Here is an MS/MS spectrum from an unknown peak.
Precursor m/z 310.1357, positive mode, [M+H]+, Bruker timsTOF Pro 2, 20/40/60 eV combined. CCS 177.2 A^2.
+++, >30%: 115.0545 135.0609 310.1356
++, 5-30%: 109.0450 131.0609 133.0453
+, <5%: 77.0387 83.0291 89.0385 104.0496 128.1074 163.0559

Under [M+H]+, neutral M equals 310.1357 - 1.0073 = 309.1284 Da.
33 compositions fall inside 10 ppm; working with C18H16FN3O (+2.2 ppm; RDBE 12).
So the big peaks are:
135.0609 C9H8F+, loss of C9H9N3O
133.0453 C9H6F+, loss of C9H11N3O
131.0609 C8H7N2+, loss of C10H10FNO
115.0545 C9H7+, loss of C9H10FN3O
109.0450 C7H6F+, loss of C11H11N3O; fluorobenzyl
We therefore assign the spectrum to O=C(NCc1nc2ccccc2[nH]1)C1(c2ccc(F)cc2)CC1, a compound of formula C18H16FN3O.
